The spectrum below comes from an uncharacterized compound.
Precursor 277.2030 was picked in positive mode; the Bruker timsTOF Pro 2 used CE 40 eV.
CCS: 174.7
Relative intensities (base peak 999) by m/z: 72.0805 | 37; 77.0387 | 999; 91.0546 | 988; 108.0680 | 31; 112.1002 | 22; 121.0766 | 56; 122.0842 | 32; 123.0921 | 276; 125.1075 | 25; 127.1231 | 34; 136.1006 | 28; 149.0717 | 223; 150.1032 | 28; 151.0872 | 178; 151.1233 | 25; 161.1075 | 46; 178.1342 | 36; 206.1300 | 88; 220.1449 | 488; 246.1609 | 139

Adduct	[M+H]+
Precursor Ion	C15H25N4O+
Formula	C15H24N4O
Rdbe	6
Smiles	CCc1cc(C(=O)N2CC(C)N(C)C(C)C2)c(C)nn1
